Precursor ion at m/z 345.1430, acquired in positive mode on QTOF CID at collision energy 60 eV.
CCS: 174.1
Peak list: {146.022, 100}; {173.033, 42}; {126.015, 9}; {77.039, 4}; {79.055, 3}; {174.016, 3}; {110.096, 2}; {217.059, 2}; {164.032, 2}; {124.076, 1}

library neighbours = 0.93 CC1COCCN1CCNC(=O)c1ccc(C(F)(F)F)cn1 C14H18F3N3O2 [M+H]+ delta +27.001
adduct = [M+H]+
neutral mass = 344.1348
candidate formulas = C16H19F3N2O3 (+2.8 ppm), C19H18F2N2O2 (+6.1 ppm), C24H21Cl (+7.4 ppm), C13H21ClF4N4 (-9.8 ppm); 72 CHNOPSFCl formulas within 10 ppm
formula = C16H19F3N2O3
precursor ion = C16H20F3N2O3+
fragments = 173.033 C7H4F3N2+, 146.022 C6H3F3N+, 126.015 C6H2F2N+, 79.055 C6H7+, 77.039 C6H5+
smiles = COC1CCC2OCCN(C(=O)c3ccc(C(F)(F)F)cn3)C2C1
